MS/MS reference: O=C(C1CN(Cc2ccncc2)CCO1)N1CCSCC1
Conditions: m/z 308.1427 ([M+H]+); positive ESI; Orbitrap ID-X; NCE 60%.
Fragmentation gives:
s (>30%)	92.049 [C6H6N+],177.102 [C10H13N2O+],91.054,80.049 [C5H6N+]
m (5-30%)	106.065 [C7H8N+],147.091 [C9H11N2+],104.052 [C4H10NS+],100.075 [C5H10NO+],133.076 [C8H9N2+],116.052 [C5H10NS+],93.057 [C6H7N+],107.060 [C6H7N2+],98.060 [C5H8NO+],130.032 [C5H8NOS+],85.052 [C4H7NO+],70.065 [C4H8N+],65.038,55.018 [C3H3O+]
w (<5%)	149.107 [C9H13N2+],102.037 [C4H8NS+]
